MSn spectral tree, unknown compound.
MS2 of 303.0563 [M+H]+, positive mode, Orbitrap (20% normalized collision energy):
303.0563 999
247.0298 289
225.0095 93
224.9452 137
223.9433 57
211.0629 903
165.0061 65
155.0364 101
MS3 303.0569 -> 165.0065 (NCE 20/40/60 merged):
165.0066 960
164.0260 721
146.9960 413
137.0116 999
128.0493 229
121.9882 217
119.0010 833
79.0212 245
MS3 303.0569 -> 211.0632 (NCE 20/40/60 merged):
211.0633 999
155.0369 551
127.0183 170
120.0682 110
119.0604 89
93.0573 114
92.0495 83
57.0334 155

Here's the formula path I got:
C12H16ClN2O3S+ -(C2H4O2S)-> C10H12ClN2O+
Which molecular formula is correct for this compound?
C12H15ClN2O3S
Connectivity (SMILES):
CCC(=O)Nc1ccc(Cl)c(N2CCCS2(=O)=O)c1
